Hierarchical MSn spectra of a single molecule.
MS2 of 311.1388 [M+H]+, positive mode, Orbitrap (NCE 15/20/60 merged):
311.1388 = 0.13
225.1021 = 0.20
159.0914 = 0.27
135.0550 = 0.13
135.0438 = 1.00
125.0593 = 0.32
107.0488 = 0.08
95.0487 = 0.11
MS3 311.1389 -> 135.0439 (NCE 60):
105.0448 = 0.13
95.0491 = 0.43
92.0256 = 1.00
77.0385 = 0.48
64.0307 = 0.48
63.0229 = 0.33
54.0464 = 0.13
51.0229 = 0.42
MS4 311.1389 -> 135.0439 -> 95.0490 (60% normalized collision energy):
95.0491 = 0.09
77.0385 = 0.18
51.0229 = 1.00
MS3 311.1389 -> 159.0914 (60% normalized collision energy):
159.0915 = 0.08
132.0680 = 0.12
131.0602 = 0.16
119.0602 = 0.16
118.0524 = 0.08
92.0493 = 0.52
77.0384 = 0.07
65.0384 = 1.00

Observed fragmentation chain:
C18H19N2O3+ -(C10H12N2O)-> C8H7O2+ -(C2O)-> C6H7O+
C18H19N2O3+ -(C8H8O3)-> C10H11N2+
FORMULA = C18H18N2O3
SMILES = COc1cccc(C(=O)N2c3ccccc3NC(=O)CC2C)c1
